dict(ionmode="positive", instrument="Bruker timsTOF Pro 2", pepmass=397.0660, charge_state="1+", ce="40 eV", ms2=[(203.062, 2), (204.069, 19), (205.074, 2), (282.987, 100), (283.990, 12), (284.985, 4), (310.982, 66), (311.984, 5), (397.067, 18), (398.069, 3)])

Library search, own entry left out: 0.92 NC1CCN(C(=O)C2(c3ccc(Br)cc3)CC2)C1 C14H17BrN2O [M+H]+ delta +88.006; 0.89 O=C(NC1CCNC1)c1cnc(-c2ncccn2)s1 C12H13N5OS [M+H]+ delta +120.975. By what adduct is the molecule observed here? [M+H]+. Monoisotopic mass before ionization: 396.0586. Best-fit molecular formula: C19H17BrN4O. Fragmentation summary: 310.982 C15H8BrN2O+, 282.987 C14H8BrN2+, 204.069 C14H8N2+. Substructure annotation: amide, primary amine, benzene ring, pyridine, pyrrolidine, aryl bromide. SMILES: NC1CCN(C(=O)c2cc(-c3cccnc3)nc3c(Br)cccc23)C1.
